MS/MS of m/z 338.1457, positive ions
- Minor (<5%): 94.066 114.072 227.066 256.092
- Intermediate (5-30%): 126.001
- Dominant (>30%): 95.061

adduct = [M+H]+
formula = C15H20FN5OS
fragments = 256.092 C11H15FN3OS+, 126.001 C5H4NOS+, 114.072 C6H9FN+
rdbe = 8
smiles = Cc1nscc1C(=O)NCC1CC(F)CN1Cc1nccn1C
instrument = Bruker timsTOF Pro 2
collision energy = 40 eV
ccs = 174.5
